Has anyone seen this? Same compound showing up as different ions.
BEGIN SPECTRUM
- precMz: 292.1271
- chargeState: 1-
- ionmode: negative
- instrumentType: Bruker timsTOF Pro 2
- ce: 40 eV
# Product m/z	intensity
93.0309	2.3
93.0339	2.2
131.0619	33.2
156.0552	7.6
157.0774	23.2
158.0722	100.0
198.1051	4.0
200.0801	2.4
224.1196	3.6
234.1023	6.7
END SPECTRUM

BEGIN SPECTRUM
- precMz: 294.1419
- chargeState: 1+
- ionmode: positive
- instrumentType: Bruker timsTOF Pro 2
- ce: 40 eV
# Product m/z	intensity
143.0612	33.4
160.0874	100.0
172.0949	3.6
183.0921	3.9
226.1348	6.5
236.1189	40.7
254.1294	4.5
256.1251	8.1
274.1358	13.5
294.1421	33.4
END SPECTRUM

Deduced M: 293.1344 from 292.1271 as [M-H]-, 293.1346 from 294.1419 as [M+H]+.
FORMULA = C15H17F2N3O
FRAGMENTS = from the [M-H]- precursor, 234.1023 C15H12N3-, 158.0722 C9H8N3-, 157.0774 C10H9N2-, 156.0552 C9H6N3-, 131.0619 C8H7N2-
SMILES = c1(NC2CCCC(F)(F)C2O)ncnc2ccc(C)cc12
